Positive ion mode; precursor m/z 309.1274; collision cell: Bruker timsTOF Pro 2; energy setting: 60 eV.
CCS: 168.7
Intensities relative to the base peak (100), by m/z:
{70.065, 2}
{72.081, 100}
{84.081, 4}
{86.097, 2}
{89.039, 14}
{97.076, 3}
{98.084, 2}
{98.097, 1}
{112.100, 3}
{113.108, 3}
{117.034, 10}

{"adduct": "[M+H]+", "formula": "C15H20N2O3S", "fragments": "117.034 C8H5O+, 89.039 C7H5+, 72.081 C4H10N+", "smiles": "CCN1CCN(S(=O)(=O)c2cccc3ccoc23)C(C)C1"}
